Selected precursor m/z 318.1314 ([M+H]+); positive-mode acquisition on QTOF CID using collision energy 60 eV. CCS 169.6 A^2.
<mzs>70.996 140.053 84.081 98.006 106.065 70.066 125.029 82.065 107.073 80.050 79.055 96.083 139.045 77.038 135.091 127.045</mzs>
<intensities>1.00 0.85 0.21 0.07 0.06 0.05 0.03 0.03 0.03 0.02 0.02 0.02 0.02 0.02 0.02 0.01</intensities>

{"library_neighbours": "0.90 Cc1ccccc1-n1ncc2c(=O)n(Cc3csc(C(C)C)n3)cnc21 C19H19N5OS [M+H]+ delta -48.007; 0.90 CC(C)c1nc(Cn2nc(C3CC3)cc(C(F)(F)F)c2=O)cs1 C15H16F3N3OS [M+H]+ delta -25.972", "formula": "C13H23N3O2S2", "smiles": "CC(C)c1nc(CNC2CCN(S(C)(=O)=O)CC2)cs1", "name": "1-methanesulfonyl-N-{[2-(propan-2-yl)-1,3-thiazol-4-yl]methyl}piperidin-4-amine"}
